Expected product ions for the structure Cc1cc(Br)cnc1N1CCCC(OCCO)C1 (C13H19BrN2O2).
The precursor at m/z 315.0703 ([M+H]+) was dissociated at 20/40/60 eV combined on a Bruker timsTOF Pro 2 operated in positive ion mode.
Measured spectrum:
**>30%** 198.987,225.003,253.034,315.071
**5-30%** 90.034,91.042,131.061,145.077,146.084,169.961,208.971,209.978,210.977,226.002
CCS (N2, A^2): 159.5
